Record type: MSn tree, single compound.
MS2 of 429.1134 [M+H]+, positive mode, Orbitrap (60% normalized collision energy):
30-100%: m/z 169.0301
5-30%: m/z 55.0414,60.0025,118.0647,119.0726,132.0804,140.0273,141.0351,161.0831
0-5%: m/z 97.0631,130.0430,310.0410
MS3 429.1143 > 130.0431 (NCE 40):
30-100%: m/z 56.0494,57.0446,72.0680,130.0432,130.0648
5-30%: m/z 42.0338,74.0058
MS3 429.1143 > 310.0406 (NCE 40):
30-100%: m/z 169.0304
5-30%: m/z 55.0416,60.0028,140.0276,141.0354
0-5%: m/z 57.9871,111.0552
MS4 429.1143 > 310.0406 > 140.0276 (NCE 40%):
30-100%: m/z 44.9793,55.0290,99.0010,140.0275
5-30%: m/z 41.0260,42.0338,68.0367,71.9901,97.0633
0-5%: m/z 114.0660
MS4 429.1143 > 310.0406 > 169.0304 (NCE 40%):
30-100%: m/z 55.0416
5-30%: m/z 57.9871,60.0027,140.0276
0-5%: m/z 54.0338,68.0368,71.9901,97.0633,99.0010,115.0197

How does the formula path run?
C21H22ClN4O2S+ -(C17H14ClNO2)-> C4H8N3S+
C21H22ClN4O2S+ -(C8H9N)-> C13H13ClN3O2S+ -(C8H7ClO2)-> C5H6N3S+
C21H22ClN4O2S+ -(C8H9N)-> C13H13ClN3O2S+ -(C7H6ClO)-> C6H7N3OS+
FORMULA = C21H21ClN4O2S
SMILES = Cc1cc(OCc2nnc(SCC(=O)N3CCc4ccccc43)n2C)ccc1Cl
